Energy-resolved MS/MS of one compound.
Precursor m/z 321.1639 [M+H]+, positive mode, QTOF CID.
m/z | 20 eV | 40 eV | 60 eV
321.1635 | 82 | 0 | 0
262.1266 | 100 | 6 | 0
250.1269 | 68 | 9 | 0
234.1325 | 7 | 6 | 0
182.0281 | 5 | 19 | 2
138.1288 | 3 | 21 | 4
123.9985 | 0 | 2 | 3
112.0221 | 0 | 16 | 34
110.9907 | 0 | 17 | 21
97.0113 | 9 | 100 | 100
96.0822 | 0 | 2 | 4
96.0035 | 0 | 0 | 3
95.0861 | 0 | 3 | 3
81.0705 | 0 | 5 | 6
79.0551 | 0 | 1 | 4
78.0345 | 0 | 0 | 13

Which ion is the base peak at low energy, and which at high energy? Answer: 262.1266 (C15H20NOS+) and 97.0113 (C5H5S+), respectively.
FRAGMENTS	262.1266 C15H20NOS+; 250.1269 C14H20NOS+; 182.0281 C8H8NO2S+; 138.1288 C9H16N+; 112.0221 C5H6NS+; 110.9907 C5H3OS+; 97.0113 C5H5S+; 78.0345 C5H4N+
FORMULA	C17H24N2O2S
SMILES	CC(=O)NCc1ccc(C(=O)N2CCC(C)C3(CCC3)C2)s1
